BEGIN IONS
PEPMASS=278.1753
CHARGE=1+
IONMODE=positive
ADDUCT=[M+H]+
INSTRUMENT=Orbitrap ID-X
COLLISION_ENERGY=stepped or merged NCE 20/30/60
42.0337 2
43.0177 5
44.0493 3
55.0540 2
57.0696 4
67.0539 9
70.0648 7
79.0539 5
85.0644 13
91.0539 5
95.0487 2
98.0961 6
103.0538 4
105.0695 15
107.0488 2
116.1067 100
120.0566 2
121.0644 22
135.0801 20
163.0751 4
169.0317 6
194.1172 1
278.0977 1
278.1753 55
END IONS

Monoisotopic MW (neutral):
277.1678
Identify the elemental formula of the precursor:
C16H24NO3+
Give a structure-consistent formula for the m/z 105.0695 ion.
C8H9+
Which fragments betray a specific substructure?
91.0539 = benzyl/tropylium; 57.0696 = butyl cation
So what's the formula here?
C16H23NO3
rdbe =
6
Structure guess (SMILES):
COc1cccc(CCC(=O)N(C)CC2CCCO2)c1
